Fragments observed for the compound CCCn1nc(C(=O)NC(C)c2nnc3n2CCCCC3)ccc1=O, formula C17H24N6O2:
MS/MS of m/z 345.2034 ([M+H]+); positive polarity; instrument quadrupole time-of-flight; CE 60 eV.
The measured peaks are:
BIG PEAKS, above 30% of base peak:
95.013,96.056 [C4H6N3+],108.056 [C5H6N3+],109.064,122.072 [C6H8N3+],138.103 [C7H12N3+],164.119 [C9H14N3+],165.066 [C8H9N2O2+]
Ion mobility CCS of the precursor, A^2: 190.4
